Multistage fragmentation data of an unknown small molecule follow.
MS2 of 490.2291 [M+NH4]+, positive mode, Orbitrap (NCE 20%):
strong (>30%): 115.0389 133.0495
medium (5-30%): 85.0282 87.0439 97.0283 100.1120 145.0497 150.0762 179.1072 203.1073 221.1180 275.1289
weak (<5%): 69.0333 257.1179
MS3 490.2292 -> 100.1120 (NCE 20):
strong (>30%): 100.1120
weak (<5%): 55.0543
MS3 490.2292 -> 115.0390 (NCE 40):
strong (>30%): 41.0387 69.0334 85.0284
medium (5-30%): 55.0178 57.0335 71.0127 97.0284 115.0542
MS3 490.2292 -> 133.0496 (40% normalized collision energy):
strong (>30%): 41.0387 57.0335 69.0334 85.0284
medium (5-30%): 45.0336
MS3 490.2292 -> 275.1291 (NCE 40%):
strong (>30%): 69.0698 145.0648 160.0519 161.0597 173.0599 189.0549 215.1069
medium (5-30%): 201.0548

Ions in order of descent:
C22H36NO11+ -(C17H29NO8)-> C5H7O3+
C22H36NO11+ -(C17H27NO7)-> C5H9O4+
C22H36NO11+ -(C6H17NO7)-> C16H19O4+
Formula: C22H32O11
Class: Organic oxygen compounds > Organooxygen compounds > Carbohydrates and carbohydrate conjugates
Smiles: CC(C)=CCc1cc(OC2OC(COC3OCC(O)(CO)C3O)C(O)C(O)C2O)ccc1O
